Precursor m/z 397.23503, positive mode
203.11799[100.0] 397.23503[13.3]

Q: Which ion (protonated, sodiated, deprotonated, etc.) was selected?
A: [M+H]+
Q: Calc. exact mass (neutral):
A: 396.2274
Q: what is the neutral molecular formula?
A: C21H28N6O2
Q: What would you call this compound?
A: 3-{1-[6-(azepan-1-yl)pyridine-3-carbonyl]piperidin-3-yl}-1H-pyrazole-5-carboxamide
Q: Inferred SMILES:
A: C1CCC(c2cc(C(N)=O)n[nH]2)CN1C(=O)c1ccc(N2CCCCCC2)nc1
Q: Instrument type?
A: Orbitrap ID-X
Q: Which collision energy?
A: 20% (normalized)
